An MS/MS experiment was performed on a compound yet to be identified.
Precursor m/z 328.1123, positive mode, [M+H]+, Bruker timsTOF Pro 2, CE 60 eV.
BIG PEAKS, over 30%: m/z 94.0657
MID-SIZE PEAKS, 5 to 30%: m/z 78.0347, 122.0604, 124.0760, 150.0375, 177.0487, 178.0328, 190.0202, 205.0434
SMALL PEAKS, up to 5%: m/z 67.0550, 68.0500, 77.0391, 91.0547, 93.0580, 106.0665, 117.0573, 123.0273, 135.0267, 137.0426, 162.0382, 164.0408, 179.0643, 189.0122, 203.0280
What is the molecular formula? C17H17N3O2S. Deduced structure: Cc1cc(C)c2nc(NC(=O)c3oc(C4CC4)nc3C)sc2c1.
